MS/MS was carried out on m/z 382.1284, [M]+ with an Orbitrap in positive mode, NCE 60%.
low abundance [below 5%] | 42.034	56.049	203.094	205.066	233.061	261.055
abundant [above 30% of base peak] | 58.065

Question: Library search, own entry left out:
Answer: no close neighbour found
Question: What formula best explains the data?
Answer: C21H20NO6+
Question: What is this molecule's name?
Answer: l-Bicuculline (methobromide)
Question: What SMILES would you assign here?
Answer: C[N+]1(C)CCc2cc3c(cc2C1C1OC(=O)c2c1ccc1c2OCO1)OCO3
